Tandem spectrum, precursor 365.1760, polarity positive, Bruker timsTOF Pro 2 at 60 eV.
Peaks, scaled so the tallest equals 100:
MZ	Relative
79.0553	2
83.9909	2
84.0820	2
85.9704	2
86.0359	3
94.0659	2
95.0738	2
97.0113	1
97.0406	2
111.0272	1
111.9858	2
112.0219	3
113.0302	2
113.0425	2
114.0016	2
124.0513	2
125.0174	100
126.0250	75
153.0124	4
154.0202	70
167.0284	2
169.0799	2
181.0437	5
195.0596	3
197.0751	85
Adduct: [M+H]+
Precursor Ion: C16H25N6O2S+
Formula: C16H24N6O2S
Rdbe: 8
Smiles: Cc1nc(CC(C)C)c(NC(=O)N2CCC(n3cn[nH]c3=O)CC2)s1
